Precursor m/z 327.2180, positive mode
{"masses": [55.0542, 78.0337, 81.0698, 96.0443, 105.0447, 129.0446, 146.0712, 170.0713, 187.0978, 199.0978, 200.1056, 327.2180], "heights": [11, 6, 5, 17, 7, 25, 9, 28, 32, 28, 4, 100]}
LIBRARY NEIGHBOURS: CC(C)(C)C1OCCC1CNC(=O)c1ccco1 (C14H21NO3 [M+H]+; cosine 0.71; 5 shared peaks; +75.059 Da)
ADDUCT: [M+H]+
CANDIDATE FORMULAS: C19H26N4O (+0.2 ppm), C15H31FO6 (+0.8 ppm), C19H34S2 (+1.6 ppm), C16H27FN4O2 (-3.3 ppm); 12 CHNOPSFCl formulas within 5 ppm
FORMULA: C19H26N4O
SMILES: Cc1nc(NCCC2CC(C)OC(C)C2)cc(-c2ccccn2)n1
INSTRUMENT: Orbitrap ID-X, MSn scans merged into one pseudo-MS2
COLLISION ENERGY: NCE 20/40/60 merged
